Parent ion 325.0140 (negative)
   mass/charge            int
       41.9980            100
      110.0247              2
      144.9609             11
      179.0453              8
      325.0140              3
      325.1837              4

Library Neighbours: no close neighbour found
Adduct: [M-H]-
Formula: C14H12Cl2N2O3
Fragments: 179.0453 C8H7N2O3-; 144.9609 C6H3Cl2-; 41.9980 CNO-
Smiles: O=C(NCCNC(=O)c1ccc(Cl)cc1Cl)c1ccco1
Instrument: Orbitrap ID-X
Collision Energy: 30% (normalized)
